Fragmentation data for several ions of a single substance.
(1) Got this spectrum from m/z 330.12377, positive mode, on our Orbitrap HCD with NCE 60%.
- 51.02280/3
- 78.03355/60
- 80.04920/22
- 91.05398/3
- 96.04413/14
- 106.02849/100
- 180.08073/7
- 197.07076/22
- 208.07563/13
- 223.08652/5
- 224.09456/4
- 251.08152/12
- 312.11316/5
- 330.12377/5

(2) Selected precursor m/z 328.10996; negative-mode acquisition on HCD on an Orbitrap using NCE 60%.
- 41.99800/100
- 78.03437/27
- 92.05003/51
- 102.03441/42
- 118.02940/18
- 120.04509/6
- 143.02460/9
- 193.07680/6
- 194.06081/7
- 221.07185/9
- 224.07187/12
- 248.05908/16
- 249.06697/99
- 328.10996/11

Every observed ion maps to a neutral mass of 329.1165 from 330.12377 as [M+H]+, 329.1172 from 328.10996 as [M-H]-.
Which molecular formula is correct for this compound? C20H15N3O2
Which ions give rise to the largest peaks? from the [M+H]+ precursor, 208.07563 C14H10NO+, 197.07076 C12H9N2O+, 106.02849 C6H4NO+, 80.04920 C5H6N+, 78.03355 C5H4N+
What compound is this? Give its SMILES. O=C(Nc1ccc(N2Cc3ccccc3C2=O)cc1)c1cccnc1
Can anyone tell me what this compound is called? N-[4-(1-oxo-1,3-dihydro-2H-isoindol-2-yl)phenyl]nicotinamide
